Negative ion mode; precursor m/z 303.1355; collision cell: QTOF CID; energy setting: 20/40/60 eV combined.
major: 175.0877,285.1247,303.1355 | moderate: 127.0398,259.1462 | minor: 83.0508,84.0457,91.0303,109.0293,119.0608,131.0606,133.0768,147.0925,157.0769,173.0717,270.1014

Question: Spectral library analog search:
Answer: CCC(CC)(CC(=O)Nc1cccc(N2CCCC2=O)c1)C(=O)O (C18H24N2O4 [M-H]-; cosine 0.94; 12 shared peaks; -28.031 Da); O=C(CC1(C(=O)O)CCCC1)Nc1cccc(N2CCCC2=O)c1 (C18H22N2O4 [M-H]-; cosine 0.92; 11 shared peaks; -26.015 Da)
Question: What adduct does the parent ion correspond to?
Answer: [M-H]-
Question: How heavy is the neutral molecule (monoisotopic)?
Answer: 304.1423
Question: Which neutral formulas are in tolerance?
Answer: C16H20N2O4 (+1.5 ppm), C14H22F2N2OS (+2.3 ppm), C9H17F5N6 (-2.3 ppm), C14H25O5P (-3.9 ppm), C12H24F3O3P (+4.1 ppm); 29 CHNOPSFCl formulas within 10 ppm
Question: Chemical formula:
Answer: C16H20N2O4
Question: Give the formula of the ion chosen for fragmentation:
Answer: C16H19N2O4-
Question: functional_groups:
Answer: carboxylic acid, amide, lactam, benzene ring
Question: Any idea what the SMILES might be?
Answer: CC(C)(CC(=O)Nc1cccc(N2CCCC2=O)c1)C(=O)O
